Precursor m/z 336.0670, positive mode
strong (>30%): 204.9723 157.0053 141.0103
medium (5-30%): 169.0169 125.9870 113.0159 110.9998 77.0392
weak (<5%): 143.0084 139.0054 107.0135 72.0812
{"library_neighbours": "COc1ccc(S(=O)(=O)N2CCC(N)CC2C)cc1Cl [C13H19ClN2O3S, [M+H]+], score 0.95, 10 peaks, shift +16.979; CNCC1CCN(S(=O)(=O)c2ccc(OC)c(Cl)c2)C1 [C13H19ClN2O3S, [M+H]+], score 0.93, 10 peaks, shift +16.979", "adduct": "[M+H]+", "formula": "C13H18ClNO5S", "fragments": "204.9723 C7H6ClO3S+, 141.0103 C7H6ClO+, 113.0159 C6H6Cl+, 110.9998 C6H4Cl+, 77.0392 C6H5+, 72.0812 C4H10N+", "diagnostic_ions": "77.0392 = phenyl", "smiles": "CCN(C(C)CC(=O)O)S(=O)(=O)c1ccc(OC)c(Cl)c1", "instrument": "Bruker timsTOF Pro 2", "collision_energy": "40 eV", "ccs": "169.0"}
